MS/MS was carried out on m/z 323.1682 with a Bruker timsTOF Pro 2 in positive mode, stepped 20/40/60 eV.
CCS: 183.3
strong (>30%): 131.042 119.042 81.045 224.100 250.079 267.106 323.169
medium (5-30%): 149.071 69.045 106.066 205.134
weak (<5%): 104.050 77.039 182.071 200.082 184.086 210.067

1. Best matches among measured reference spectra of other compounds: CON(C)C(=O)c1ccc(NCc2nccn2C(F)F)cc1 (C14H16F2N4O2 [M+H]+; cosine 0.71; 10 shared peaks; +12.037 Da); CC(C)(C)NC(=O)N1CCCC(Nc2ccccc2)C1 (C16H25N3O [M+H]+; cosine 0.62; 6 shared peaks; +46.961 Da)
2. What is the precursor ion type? [M+H]+
3. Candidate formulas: C16H20F2N4O (+1.3 ppm), C14H25F2N2O2P (-3.9 ppm), C16H25F3OS (+9.6 ppm); 31 CHNOPSFCl formulas within 10 ppm
4. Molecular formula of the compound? C16H20F2N4O
5. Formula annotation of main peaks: 131.042 C5H5F2N2+; 119.042 C4H5F2N2+; 81.045 C4H5N2+
6. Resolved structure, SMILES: CC(C)(C)NC(=O)c1ccc(NCc2nccn2C(F)F)cc1
7. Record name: N-tert-butyl-4-({[1-(difluoromethyl)-1H-imidazol-2-yl]methyl}amino)benzamide
